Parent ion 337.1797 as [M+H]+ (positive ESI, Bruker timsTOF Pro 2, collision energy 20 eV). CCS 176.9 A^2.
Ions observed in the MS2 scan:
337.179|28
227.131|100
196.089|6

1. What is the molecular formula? C15H21FN6O2
2. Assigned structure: Cc1nnc(N2CC(F)CC2CN(C)Cc2nc(C3CC3)no2)o1
